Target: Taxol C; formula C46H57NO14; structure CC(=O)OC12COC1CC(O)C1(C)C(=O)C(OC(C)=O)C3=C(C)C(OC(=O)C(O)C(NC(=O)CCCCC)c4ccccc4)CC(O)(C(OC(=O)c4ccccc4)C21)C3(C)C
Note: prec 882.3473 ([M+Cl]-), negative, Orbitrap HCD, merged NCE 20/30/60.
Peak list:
121.029 100
271.023 10
278.139 28 C15H20NO4-
299.019 25
300.022 12
314.043 11
329.066 39
330.069 19
